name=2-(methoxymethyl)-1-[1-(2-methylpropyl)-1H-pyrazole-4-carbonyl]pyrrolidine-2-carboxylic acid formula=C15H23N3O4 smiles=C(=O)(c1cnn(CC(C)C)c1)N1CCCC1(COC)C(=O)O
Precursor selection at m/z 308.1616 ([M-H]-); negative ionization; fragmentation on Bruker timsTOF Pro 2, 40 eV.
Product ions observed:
**S (30-100%)** 82.067 [C5H8N-], 122.061 [C7H8NO-], 123.093 [C7H11N2-], 205.135 [C12H17N2O-]
**M (5-30%)** 94.066 [C6H8N-], 162.080 [C9H10N2O-], 176.083 [C9H10N3O-], 232.147 [C13H18N3O-]
CCS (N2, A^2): 173.0
